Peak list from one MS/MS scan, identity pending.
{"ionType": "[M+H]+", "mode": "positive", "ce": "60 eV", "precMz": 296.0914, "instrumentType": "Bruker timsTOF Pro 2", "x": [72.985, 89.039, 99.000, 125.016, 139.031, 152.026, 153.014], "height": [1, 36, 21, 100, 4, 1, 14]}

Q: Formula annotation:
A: C12H14ClN5O2
Q: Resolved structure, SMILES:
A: COCC(NC(=O)c1ccc(C)c(Cl)c1)c1nnn[nH]1
